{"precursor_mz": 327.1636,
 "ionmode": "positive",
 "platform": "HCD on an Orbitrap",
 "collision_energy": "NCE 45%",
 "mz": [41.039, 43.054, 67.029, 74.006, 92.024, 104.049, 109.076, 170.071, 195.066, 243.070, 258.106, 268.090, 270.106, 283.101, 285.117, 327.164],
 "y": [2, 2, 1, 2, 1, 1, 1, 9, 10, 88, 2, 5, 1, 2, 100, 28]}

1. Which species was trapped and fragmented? [M+H]+
2. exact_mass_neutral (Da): 326.1565
3. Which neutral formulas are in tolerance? C10H18N10O3 (0.0 ppm), C18H22N4S (-0.6 ppm), C12H21F3N4O3 (-0.8 ppm), C15H23FN4OS (-4.1 ppm); 19 CHNOPSFCl formulas within 5 ppm
4. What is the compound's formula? C18H22N4S
5. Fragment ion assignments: 285.117 C15H17N4S+; 268.090 C15H14N3S+; 243.070 C12H11N4S+
6. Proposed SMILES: CCCN(CCC)c1nc(SC)nc(-c2ccccc2)c1C#N
